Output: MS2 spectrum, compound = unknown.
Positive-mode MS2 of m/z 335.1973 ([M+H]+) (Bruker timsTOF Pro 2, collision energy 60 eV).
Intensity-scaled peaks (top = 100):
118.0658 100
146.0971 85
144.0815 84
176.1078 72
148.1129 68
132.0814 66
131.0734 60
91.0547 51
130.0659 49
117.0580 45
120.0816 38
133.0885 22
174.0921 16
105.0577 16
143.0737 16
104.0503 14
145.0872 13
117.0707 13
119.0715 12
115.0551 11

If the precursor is [M+H]+, then M = 335.1973 - 1.0073 = 334.1900 Da.
The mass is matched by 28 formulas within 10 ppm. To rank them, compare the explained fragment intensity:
C16H23FN6O -5.1 ppm, 97%
C18H26N2O4 +2.3 ppm, 96%
C18H27ClN4 -7.2 ppm, 94%
C19H22N6 -1.7 ppm, 84%
C19H27FN2S +6.4 ppm, 84%
Peak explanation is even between C18H26N2O4 and C16H23FN6O. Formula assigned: C18H26N2O4 (+2.3 ppm, RDBE 7).
Fragment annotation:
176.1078 C11H14NO+, loss of C7H13NO3
148.1129 C10H14N+, loss of C8H13NO4
146.0971 C10H12N+, loss of C8H15NO4
144.0815 C10H10N+, loss of C8H17NO4
132.0814 C9H10N+, loss of C9H17NO4
131.0734 C9H9N+, loss of C9H18NO4
118.0658 C8H8N+, loss of C10H19NO4
Candidate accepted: O=C(CCc1ccccc1N1CCOCC1)N1CCOC(CO)C1, C18H26N2O4.
